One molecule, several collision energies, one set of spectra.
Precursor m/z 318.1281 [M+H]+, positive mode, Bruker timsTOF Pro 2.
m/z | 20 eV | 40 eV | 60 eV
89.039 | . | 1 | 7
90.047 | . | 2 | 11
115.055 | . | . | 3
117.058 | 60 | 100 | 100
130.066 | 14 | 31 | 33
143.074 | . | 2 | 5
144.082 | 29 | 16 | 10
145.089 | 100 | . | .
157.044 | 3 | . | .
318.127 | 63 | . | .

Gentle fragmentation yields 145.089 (C10H11N+) as the main ion, while stronger fragmentation makes 117.058 (C8H7N+) the main ion.
Q: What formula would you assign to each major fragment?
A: 145.089 C10H11N+; 144.082 C10H10N+; 130.066 C9H8N+; 117.058 C8H7N+; 90.047 C7H6+
Q: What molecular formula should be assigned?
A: C16H19N3O2S
Q: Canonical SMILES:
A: c1ccc2c(c1)N(S(=O)(=O)c1c[nH]c(C(C)C)n1)CC21CC1
